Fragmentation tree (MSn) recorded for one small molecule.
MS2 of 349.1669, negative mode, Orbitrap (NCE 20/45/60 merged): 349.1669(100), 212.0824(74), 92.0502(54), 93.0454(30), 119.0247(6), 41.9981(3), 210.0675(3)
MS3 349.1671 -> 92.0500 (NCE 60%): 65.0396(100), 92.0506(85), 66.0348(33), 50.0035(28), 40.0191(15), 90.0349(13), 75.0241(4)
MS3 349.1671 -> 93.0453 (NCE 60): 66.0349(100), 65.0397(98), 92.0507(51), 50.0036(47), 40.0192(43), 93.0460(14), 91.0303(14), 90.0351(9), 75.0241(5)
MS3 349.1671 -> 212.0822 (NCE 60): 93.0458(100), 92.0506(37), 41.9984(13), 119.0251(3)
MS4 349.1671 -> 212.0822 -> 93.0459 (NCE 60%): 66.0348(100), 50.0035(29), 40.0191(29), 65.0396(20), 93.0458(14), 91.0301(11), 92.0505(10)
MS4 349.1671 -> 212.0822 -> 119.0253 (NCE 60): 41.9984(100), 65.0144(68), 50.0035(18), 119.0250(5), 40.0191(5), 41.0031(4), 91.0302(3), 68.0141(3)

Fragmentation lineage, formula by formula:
C20H21N4O2- -(C14H15N3O2)-> C6H6N-
C20H21N4O2- -(C15H16N2O2)-> C5H5N2-
C20H21N4O2- -(C8H11NO)-> C12H10N3O- -(C7H5NO)-> C5H5N2-
C20H21N4O2- -(C8H11NO)-> C12H10N3O- -(C6H7N)-> C6H3N2O-
Adduct: [M-H]-. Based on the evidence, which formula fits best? C20H22N4O2. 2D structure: O=C(Nc1cccnc1)c1ccc(NC(=O)C2CC23CCNCC3)cc1.
